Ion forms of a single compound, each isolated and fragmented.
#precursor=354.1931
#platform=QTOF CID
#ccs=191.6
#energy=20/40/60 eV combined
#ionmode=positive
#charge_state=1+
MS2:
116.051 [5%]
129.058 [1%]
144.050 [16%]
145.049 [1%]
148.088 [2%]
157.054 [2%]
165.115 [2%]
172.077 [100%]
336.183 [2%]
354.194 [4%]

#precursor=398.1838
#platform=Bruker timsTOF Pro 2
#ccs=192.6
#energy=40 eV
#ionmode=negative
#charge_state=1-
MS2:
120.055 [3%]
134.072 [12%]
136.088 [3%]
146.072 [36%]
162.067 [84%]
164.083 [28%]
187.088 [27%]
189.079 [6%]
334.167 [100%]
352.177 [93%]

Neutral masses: 353.1858 from 354.1931 as [M+H]+, 353.1856 from 398.1838 as [M+HCOO]-.
MolecularFormula: C19H23N5O2
For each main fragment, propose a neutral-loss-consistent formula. from the [M+H]+ precursor, 172.077 C11H10NO+; 116.051 C8H6N+
Connectivity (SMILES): CCn1cc(C(=O)NCC2CC(c3nnc[nH]3)CC2O)c2ccccc21
